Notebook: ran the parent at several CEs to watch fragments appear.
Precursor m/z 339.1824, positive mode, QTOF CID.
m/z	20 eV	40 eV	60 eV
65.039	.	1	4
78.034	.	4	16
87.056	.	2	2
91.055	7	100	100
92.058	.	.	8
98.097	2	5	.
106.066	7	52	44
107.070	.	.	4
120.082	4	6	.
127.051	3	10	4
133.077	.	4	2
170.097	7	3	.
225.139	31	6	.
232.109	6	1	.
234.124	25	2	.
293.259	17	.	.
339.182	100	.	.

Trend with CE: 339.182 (C19H23N4O2+) dominant early, 91.055 (C7H7+) dominant late.
- What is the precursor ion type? [M+H]+
- What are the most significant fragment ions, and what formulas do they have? 234.124 C12H16N3O2+, 225.139 C15H17N2+, 127.051 C5H7N2O2+, 106.066 C7H8N+, 91.055 C7H7+, 78.034 C5H4N+
- Proposed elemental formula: C19H22N4O2
- Output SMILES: CC(c1ccccn1)N(CC(=O)N1CCNC1=O)Cc1ccccc1
